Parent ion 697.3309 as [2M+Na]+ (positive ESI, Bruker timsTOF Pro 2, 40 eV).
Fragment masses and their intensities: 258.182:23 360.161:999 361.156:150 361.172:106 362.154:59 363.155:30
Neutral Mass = 337.1712
Fragments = 360.161 C18H27NNaO3S+
Formula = C18H27NO3S
Groups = sulfone; tertiary amine; benzene ring
Smiles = Cc1cccc(C)c1CN(CC1CCCO1)C1CCS(=O)(=O)C1
